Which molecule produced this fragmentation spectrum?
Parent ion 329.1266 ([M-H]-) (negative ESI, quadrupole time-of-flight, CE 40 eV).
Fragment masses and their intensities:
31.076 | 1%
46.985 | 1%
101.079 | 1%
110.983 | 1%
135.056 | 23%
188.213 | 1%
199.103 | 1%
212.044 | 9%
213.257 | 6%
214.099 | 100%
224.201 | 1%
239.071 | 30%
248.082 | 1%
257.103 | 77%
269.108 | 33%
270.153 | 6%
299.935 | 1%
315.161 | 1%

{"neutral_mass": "330.1328", "formula": "C16H18N4O4", "groups": "carboxylic acid, amide, benzene ring, pyrazole", "smiles": "Cc1nn(C)cc1C(=O)Nc1ccc(C(=O)NCCC(=O)O)cc1"}
